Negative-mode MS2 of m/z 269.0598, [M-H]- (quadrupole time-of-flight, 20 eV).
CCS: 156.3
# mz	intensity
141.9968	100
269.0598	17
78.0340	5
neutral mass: 270.0674
candidate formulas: C14H11ClN4 (-0.5 ppm), C9H16FO6P (+0.8 ppm), C11H14N2O4S (-1.3 ppm), C10H12FN4O2P (-4.1 ppm); 38 CHNOPSFCl formulas within 10 ppm
formula: C11H14N2O4S
fragments: 141.9968 C5H4NO2S-; 78.0340 C5H4N-
smiles: N1(S(=O)(=O)c2cccnc2)C(C)CCC1C(=O)O
name: rac-(2R,5R)-5-methyl-1-(pyridine-3-sulfonyl)pyrrolidine-2-carboxylic acid
